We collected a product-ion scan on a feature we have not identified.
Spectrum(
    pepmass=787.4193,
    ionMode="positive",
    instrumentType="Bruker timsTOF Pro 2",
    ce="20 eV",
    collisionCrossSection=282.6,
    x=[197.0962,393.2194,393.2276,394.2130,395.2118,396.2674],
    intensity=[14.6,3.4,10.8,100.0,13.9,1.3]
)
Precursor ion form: [2M+H]+. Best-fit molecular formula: C23H27N3O3. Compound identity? N-[(2-methoxyphenyl)(phenyl)methyl]-3-oxo-2,8-diazaspiro[4.5]decane-8-carboxamide. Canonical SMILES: COc1ccccc1C(NC(=O)N1CCC2(CC1)CNC(=O)C2)c1ccccc1.
